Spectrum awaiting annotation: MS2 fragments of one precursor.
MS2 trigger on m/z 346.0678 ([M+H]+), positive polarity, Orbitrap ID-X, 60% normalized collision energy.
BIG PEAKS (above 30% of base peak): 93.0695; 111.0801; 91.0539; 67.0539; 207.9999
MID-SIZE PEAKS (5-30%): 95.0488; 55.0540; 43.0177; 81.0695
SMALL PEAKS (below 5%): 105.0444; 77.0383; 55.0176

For [M+H]+ the neutral molecule weighs 346.0678 - 1.0073 = 345.0605.
The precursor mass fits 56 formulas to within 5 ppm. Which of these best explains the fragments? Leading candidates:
C16H15N3O2S2 -0.1 ppm, 100%
C12H12FN3O8 -0.9 ppm, 100%
C15H11N3O7 +2.4 ppm, 100%
Tie-break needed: C16H15N3O2S2 = C15H11N3O7 on fragment coverage. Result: C16H15N3O2S2 (-0.1 ppm, RDBE 11).
Product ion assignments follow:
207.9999 C8H6N3S2+, loss of C8H10O2
111.0801 C7H11O+, loss of C9H5N3OS2
95.0488 C6H7O+, loss of C10H9N3OS2
93.0695 C7H9+, loss of C9H7N3O2S2
91.0539 C7H7+, loss of C9H9N3O2S2
81.0695 C6H9+, loss of C10H7N3O2S2
67.0539 C5H7+, loss of C11H9N3O2S2
55.0540 C4H7+, loss of C12H9N3O2S2
43.0177 C2H3O+, loss of C14H13N3OS2
Structural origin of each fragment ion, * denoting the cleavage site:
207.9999 *Nc1nc2ccc3scnc3c2s1
111.0801 *C1OCC2CCCC21
95.0488 *OCC1CCCC1*
81.0695 *CC1CCCC1*
Best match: O=C(Nc1nc2ccc3scnc3c2s1)C1OCC2CCCC21 [C16H15N3O2S2]
